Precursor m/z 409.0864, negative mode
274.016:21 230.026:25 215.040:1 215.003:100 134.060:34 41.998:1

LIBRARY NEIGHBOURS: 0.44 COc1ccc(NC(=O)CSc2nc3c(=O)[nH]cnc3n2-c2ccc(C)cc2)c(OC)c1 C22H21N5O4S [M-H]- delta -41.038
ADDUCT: [M-H]-
CANDIDATE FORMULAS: C21H18N2O5S (+0.1 ppm), C19H20F2N2O2S2 (+0.6 ppm), C19H20FO7P (+1.5 ppm), C13H22N4O7S2 (+1.7 ppm), C22H11FN6O2 (+2.3 ppm); 124 CHNOPSFCl formulas within 5 ppm
FORMULA: C21H18N2O5S
SMILES: COc1ccc(-c2ccc(C(=O)O)o2)c(NC(=S)NC(=O)c2ccccc2C)c1
INSTRUMENT: Orbitrap ID-X
COLLISION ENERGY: NCE 20%
